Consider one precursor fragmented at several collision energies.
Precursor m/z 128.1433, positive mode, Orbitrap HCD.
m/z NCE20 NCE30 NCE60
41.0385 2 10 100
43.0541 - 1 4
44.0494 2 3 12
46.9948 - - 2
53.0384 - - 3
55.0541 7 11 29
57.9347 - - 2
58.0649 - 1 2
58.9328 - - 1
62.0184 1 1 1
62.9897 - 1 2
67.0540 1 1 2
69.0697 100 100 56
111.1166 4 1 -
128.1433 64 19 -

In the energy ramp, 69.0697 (C5H9+) starts as the base peak and 41.0385 (C3H5+) ends as it.
Ion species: [M+H-H2O]+
Key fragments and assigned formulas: 69.0697 C5H9+, 55.0541 C4H7+, 44.0494 C2H6N+, 41.0385 C3H5+
Provide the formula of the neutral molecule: C8H19NO
What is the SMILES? CC(N)CCCC(C)(C)O
